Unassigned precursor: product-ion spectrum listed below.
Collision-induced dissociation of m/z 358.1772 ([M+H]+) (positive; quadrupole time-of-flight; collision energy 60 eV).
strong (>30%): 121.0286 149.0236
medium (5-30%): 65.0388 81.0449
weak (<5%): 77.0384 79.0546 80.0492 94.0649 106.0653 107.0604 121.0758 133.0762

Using [M+H]+, the arithmetic 358.1772 - 1.0073 gives 357.1699 Da for M.
The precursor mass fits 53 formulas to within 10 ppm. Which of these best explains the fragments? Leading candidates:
C16H24FN3O5 -0.2 ppm, 100%
C12H23N9O2S +1.1 ppm, 100%
C19H23N3O4 +3.0 ppm, 100%
Result: C19H23N3O4 (+3.0 ppm, RDBE 10). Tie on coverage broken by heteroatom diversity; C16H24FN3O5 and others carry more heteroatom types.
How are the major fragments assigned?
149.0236 C8H5O3+, loss of C11H19N3O
133.0762 C8H9N2+, loss of C11H15NO4
121.0286 C7H5O2+, loss of C12H19N3O2
81.0449 C4H5N2+, loss of C15H19NO4
65.0388 C5H5+, loss of C14H19N3O4
Taken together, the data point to CC(C)n1cc(C2CN(C(=O)c3ccc4c(c3)OCO4)CC2CO)cn1 (C19H23N3O4).
